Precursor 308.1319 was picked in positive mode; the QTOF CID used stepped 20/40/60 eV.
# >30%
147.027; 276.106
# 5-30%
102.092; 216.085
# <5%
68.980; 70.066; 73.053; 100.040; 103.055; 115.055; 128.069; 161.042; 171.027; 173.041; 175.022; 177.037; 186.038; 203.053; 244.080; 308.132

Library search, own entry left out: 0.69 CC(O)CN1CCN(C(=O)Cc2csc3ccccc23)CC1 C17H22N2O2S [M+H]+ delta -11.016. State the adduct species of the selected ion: [M+H]+. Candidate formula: C16H21NO3S. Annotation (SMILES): C(=O)(Cc1csc2ccccc12)N(CC)CC(OC)OC.
